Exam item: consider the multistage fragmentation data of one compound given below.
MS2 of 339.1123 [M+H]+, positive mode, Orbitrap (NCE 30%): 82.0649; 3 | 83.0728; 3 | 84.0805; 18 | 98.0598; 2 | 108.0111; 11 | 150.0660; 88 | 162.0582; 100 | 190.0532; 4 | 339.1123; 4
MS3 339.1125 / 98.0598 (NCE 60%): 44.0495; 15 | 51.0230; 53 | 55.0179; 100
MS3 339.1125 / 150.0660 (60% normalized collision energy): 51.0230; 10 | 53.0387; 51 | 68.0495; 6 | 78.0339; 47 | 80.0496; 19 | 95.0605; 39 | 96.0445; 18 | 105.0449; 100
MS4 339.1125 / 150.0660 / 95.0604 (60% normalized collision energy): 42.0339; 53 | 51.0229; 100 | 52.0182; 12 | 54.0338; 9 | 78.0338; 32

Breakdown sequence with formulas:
C14H19N4O4S+, minus C7H11NO3S gives C7H8N3O+, minus C2HNO gives C5H7N2+
Question: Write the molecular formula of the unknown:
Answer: C14H18N4O4S
Question: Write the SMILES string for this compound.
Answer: Cc1ccc(-c2noc(C3CCN(S(C)(=O)=O)CC3)n2)c(=O)[nH]1
